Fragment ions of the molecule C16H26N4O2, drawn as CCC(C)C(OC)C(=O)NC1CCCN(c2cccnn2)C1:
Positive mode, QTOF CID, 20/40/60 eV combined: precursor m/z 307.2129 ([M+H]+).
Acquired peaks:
81.045, 0.02 C4H5N2+; 101.097, 0.04 C6H13O+; 107.061, 0.02 C6H7N2+; 108.056, 0.13 C5H6N3+; 120.056, 0.05 C6H6N3+; 134.072, 0.14 C7H8N3+; 162.103, 0.41 C9H12N3+; 179.129, 0.18 C9H15N4+;
180.128, 0.03 C10H16N2O+; 189.114, 0.04 C10H13N4+; 205.109, 0.08 C10H13N4O+; 247.192, 0.02 C14H23N4+; 275.187, 0.02 C15H23N4O+; 307.213, 1.00 C16H27N4O2+
